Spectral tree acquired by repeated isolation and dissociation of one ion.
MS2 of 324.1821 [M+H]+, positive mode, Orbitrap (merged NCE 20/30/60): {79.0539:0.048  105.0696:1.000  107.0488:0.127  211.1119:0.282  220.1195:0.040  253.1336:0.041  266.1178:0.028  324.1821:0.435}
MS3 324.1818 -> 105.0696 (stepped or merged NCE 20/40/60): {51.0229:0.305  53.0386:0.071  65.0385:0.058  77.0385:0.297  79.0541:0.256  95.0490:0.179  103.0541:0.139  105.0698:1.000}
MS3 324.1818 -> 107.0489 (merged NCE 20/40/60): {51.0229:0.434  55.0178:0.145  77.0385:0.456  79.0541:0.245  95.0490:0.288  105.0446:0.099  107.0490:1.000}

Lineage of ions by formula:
C18H22N5O+ -(C10H13N5O)-> C8H9+
C18H22N5O+ -(C11H15N5)-> C7H7O+
Determine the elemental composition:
C18H21N5O
Which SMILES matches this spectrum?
CCn1nnnc1NCc1cccc(OCc2ccc(C)cc2)c1
